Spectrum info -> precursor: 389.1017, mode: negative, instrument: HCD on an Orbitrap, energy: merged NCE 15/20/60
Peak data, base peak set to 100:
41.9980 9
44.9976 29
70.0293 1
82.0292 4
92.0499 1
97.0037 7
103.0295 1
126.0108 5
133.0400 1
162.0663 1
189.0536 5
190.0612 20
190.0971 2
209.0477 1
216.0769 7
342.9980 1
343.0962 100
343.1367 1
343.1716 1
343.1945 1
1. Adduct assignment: [M+HCOO]-
2. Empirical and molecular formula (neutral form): C17H17ClN4O2
3. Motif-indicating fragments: 41.9980 = cyanate
4. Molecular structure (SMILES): O=C(CN1CCN(c2cccc(Cl)c2)C1=O)NCc1cccnc1
